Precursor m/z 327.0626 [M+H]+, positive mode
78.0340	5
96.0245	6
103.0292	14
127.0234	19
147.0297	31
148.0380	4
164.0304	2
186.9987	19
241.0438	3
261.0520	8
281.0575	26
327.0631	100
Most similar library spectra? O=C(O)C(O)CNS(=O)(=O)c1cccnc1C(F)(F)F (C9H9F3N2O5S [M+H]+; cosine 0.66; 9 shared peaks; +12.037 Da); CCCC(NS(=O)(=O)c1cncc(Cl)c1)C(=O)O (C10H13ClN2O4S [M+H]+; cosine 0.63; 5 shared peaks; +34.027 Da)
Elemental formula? C11H13F3N2O4S
IHD? 5
Which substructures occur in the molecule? carboxylic acid, sulfonamide, pyridine, trifluoromethyl
Give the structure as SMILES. CC(C)C(NS(=O)(=O)c1cccnc1C(F)(F)F)C(=O)O
Instrument: Bruker timsTOF Pro 2
Energy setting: 20/40/60 eV combined
Collision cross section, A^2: 161.9
